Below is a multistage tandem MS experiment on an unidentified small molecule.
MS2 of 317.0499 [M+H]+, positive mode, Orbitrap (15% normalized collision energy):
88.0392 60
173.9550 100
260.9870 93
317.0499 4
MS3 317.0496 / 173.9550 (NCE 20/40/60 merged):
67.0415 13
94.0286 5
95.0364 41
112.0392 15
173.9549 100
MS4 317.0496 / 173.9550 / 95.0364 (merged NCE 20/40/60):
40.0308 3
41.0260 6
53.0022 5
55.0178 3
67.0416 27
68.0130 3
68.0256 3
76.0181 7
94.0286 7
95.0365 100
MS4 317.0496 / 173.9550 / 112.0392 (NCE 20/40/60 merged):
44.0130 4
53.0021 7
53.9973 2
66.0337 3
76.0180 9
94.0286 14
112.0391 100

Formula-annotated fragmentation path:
C12H18BrN2O3+, minus C7H13NO2 gives C5H5BrNO+, minus Br gives C5H5NO+
Provide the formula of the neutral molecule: C12H17BrN2O3
Putative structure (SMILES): CC(C)(C)OC(=O)NCCOc1cncc(Br)c1
